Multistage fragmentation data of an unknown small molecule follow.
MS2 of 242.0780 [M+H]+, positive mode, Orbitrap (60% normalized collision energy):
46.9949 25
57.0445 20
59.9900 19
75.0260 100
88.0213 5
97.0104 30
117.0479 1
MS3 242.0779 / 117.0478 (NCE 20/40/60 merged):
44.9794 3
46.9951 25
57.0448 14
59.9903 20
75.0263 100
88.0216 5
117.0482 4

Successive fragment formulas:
C10H16N3S2+, minus C6H7NS gives C4H9N2S+
1. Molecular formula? C10H15N3S2
2. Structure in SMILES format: CCSC1=NCN(Cc2cccs2)CN1
